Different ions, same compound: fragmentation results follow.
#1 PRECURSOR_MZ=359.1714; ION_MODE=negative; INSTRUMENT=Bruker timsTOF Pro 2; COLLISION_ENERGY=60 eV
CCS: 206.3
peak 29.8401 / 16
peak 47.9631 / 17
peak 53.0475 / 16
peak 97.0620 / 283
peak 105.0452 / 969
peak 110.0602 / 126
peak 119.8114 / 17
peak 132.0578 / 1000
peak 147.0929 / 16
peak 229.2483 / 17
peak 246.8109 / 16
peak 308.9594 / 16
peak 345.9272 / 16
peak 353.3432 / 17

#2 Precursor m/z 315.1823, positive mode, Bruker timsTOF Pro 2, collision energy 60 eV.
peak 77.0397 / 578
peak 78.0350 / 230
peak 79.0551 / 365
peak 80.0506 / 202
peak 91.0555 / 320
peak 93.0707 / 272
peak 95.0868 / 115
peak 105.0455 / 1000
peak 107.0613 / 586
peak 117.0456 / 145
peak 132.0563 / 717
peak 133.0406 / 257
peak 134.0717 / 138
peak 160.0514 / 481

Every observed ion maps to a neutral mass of 314.1732 from 359.1714 as [M+HCOO]-, 314.1750 from 315.1823 as [M+H]+.
{"formula": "C17H22N4O2", "fragments": "from the [M+HCOO]- precursor, 132.0578 C7H6N3-; 110.0602 C6H8NO-", "smiles": "O=C(NCC1CCCC2(CCC2)O1)Nc1cnn2ccccc12"}
